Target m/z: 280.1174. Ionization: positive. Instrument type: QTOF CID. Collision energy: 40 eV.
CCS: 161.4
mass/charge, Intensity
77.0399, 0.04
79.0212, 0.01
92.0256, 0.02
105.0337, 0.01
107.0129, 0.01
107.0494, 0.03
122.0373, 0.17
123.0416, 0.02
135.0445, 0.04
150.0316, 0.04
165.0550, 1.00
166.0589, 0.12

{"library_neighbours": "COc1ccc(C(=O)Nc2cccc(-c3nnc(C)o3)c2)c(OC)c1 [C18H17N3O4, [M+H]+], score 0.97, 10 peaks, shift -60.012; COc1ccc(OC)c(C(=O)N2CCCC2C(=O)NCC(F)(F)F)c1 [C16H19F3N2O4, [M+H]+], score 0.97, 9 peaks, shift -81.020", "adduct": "[M+H]+", "candidate_formulas": "C14H17NO5 (-2.0 ppm), C18H17NS (+7.0 ppm), C10H18F5NS (+7.6 ppm), C8H15F2N7S (+8.4 ppm), C9H18ClF4N3 (-8.7 ppm); 21 CHNOPSFCl formulas within 10 ppm", "formula": "C14H17NO5", "diagnostic_ions": "135.0445 = methylenedioxybenzyl or methoxybenzoyl; 77.0399 = phenyl", "smiles": "COc1ccc(C(=O)NC2(C(=O)O)CCC2)c(OC)c1"}
